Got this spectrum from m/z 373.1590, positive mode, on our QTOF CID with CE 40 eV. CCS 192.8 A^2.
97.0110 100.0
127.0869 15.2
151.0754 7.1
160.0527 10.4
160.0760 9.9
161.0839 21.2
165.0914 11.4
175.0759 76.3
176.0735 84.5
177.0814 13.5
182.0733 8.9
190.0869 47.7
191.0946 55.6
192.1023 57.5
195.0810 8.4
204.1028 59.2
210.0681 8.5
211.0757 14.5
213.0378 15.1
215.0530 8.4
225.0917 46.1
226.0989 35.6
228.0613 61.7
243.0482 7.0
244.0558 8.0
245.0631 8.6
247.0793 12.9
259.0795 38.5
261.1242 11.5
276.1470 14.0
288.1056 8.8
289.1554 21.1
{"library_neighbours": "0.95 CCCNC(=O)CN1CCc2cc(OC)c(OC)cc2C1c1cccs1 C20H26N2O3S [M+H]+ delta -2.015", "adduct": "[M+H]+", "neutral_mass": "372.1508", "formula": "C20H24N2O3S", "smiles": "C=CCNC(=O)CN1CCc2cc(OC)c(OC)cc2C1c1cccs1"}
